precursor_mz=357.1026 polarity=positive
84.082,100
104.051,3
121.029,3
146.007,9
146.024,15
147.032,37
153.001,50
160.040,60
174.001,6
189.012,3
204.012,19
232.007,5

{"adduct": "[M+H]+", "candidate_formulas": "C17H16N4O3S (+2.8 ppm), C11H18F2N4O5S (-3.6 ppm), C9H21ClN8OS2 (-4.2 ppm), C13H20F3N2O2PS (+5.1 ppm), C16H15F3N2O4 (-8.6 ppm); 114 CHNOPSFCl formulas within 10 ppm", "formula": "C17H16N4O3S", "fragments": "204.012 C10H6NO2S+, 174.001 C9H4NOS+, 146.007 C8H4NS+, 84.082 C5H10N+", "rdbe": "12", "smiles": "c1c(-c2nc(-c3nc(C4(N)CCCC4)no3)cs2)ccc2c1OCO2", "instrument": "Bruker timsTOF Pro 2", "collision_energy": "60 eV", "ccs": "192.3"}
